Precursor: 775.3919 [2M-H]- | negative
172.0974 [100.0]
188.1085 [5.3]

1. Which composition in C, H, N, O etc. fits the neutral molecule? C21H28N2O5
2. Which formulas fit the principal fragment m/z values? 188.1085 C12H14NO-; 172.0974 C8H14NO3-
3. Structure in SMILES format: Cc1ccc(N2CCC(C(=O)N(CCC(=O)O)C3CCOCC3)C2=O)cc1C
4. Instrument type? Bruker timsTOF Pro 2
5. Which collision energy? 60 eV
6. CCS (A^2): 270.6
